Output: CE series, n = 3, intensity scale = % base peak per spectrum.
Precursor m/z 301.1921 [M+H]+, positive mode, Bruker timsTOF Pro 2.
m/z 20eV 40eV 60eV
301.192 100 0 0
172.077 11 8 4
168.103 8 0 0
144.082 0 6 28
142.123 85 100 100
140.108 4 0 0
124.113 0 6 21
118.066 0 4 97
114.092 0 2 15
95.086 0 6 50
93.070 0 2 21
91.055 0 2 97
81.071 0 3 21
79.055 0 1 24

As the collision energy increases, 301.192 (C18H25N2O2+) gives way to 142.123 (C8H16NO+) as the dominant ion.
{"fragments": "172.077 C11H10NO+, 144.082 C10H10N+, 142.123 C8H16NO+, 124.113 C8H14N+, 118.066 C8H8N+, 114.092 C6H12NO+, 95.086 C7H11+, 93.070 C7H9+", "formula": "C18H24N2O2", "smiles": "c1(CN2CCC(CO)CC2C)cc(-c2ccc(C)cc2)no1"}
